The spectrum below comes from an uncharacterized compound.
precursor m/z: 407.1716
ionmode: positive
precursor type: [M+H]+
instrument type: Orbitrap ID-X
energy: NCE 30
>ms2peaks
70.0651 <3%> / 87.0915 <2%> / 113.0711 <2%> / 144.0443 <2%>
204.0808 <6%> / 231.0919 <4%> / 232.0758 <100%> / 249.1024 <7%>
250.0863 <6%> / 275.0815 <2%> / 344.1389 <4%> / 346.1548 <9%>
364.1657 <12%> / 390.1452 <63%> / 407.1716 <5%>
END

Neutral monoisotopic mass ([M+H]+): 407.1716 - 1.0073 = 406.1643 Da
Considering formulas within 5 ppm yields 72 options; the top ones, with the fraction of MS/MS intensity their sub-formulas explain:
C14H24ClFN8O3 -0.2 ppm, 93%
C13H24FN8O4P +0.3 ppm, 100%
C22H22N4O4 +0.5 ppm, 100%
C14H23F5N4O4 +0.9 ppm, 99%
C12H20F2N10O4 +1.5 ppm, 100%
Tie-break: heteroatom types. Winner C22H22N4O4 (+0.5 ppm, RDBE 14); runner-up C12H20F2N10O4 needs more element kinds.
The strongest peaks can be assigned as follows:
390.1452 C22H20N3O4+, loss of ammonia (H3N)
364.1657 C21H22N3O3+, loss of isocyanic acid (CHNO)
346.1548 C21H20N3O2+, loss of CH3NO2
344.1389 C21H18N3O2+, loss of CH5NO2
249.1024 C16H13N2O+, loss of C6H10N2O3
232.0758 C16H10NO+, loss of C6H13N3O3
231.0919 C16H11N2+, loss of C6H12N2O4
204.0808 C15H10N+, loss of C7H13N3O4
70.0651 C4H8N+, loss of C18H15N3O4
Fragment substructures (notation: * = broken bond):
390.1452 *C(=O)NCCCC(NC(=O)c1cc(-c2ccccc2)nc2ccccc12)C(=O)O
364.1657 *NCCCC(NC(=O)c1cc(-c2ccccc2)nc2ccccc12)C(=O)O
249.1024 *NC(=O)c1cc(-c2ccccc2)nc2ccccc12
232.0758 *C(=O)c1cc(-c2ccccc2)nc2ccccc12
Result: EiM08-12208 | C22H22N4O4 | NC(=O)NCCCC(NC(=O)c1cc(-c2ccccc2)nc2ccccc12)C(=O)O
